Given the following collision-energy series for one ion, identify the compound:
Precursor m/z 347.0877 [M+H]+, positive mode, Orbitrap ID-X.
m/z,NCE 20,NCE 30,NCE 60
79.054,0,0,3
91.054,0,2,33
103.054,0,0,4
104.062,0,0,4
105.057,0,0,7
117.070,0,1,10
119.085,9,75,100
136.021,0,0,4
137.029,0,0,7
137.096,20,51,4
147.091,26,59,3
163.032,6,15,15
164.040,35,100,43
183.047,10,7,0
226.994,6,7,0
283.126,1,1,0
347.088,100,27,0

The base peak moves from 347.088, C17H19N2O2S2+, at the lowest energy to 119.085, C9H11+, at the highest.
{"formula": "C17H18N2O2S2", "smiles": "Cc1cc(C)c(S(=O)(=O)Nc2nc3c(C)cccc3s2)c(C)c1", "name": "2,4,6-trimethyl-N-(4-methyl-1,3-benzothiazol-2-yl)benzenesulfonamide"}
